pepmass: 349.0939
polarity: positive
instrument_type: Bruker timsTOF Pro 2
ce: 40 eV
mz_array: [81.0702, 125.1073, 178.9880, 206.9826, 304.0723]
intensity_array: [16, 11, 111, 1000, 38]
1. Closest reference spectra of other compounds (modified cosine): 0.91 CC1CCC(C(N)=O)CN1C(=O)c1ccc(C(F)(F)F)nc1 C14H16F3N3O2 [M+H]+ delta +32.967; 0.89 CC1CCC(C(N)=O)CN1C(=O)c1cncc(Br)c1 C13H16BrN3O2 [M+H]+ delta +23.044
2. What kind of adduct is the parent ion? [M+H]+
3. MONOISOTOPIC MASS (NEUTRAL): 348.0852
4. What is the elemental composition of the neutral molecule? C15H16ClF3N2O2
5. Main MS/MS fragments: 304.0723 C14H14ClF3NO+, 206.9826 C8H3ClF3O+, 178.9880 C7H3ClF3+
6. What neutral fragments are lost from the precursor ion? CH3NO (formamide (or NH3 + CO)) to 304.0723
7. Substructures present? amide; benzene ring; piperidine; trifluoromethyl; aryl chloride
8. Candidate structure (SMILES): FC(F)(F)c1cc(Cl)cc(C(=O)N2CC(C(N)=O)CCC2C)c1
9. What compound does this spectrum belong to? 1-[3-chloro-5-(trifluoromethyl)benzoyl]-6-methylpiperidine-3-carboxamide
